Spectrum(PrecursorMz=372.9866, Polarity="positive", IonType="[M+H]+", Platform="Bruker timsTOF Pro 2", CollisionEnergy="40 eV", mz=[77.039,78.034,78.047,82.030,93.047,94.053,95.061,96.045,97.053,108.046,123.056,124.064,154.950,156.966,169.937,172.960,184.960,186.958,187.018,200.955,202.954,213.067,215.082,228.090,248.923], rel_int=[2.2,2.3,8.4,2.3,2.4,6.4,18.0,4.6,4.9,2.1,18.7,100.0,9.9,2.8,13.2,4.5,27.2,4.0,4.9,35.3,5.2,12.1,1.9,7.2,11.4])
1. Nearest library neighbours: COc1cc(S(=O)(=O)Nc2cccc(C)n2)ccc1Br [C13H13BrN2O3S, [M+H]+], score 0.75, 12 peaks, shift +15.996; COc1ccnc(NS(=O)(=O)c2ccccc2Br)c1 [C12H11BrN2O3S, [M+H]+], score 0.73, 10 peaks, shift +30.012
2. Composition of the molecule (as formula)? C13H13BrN2O4S
3. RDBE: 8
4. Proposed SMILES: COc1ccnc(NS(=O)(=O)c2ccc(OC)cc2Br)c1
